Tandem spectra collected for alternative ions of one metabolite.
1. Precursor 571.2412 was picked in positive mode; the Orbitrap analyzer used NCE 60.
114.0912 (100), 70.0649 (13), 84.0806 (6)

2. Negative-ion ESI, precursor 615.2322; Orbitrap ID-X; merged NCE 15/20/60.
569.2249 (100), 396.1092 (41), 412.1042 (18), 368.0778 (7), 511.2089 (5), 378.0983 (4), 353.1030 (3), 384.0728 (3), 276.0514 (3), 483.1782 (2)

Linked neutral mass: 570.2339 from 571.2412 as [M+H]+, 570.2340 from 615.2322 as [M+HCOO]-
- Give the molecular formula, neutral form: C29H30N8O5
- Exercise: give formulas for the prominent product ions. from the [M+H]+ precursor, 114.0912 C6H12NO+, 84.0806 C5H10N+, 70.0649 C4H8N+
- Suggested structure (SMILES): N1(CCOc2ccc(C(=O)Nc3cccc(Oc4cc5c(cn4)nc(-c4nonc4N)n5CC)c3)cc2)CCOCC1
